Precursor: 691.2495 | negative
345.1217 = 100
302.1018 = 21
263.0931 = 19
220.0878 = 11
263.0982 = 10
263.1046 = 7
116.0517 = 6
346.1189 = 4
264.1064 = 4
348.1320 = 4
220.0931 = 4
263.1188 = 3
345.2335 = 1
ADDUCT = [2M-H]-
NEUTRAL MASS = 346.1291
FORMULA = C17H14N8O
PRECURSOR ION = C34H27N16O2-
GROUPS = amide, benzene ring, pyridine, pyrazole
SMILES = c1ccccc1-n1cc(C(=O)NCc2nnn[nH]2)c(-c2cccnc2)n1
NAME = 1-phenyl-3-(pyridin-3-yl)-N-[(1H-1,2,3,4-tetrazol-5-yl)methyl]-1H-pyrazole-4-carboxamide
INSTRUMENT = Bruker timsTOF Pro 2
COLLISION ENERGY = 60 eV
CCS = 256.0
